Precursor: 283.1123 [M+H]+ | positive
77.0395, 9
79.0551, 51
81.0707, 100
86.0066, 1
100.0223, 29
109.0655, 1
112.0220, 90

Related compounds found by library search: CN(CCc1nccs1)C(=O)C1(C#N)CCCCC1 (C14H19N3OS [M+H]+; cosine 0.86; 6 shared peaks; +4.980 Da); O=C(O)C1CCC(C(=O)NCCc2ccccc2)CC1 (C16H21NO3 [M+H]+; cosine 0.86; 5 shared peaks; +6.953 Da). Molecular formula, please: C13H18N2O3S. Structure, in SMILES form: O=C(O)C1CCC(C(=O)NCCc2nccs2)CC1. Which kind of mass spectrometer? Bruker timsTOF Pro 2. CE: 60 eV. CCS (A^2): 169.9.
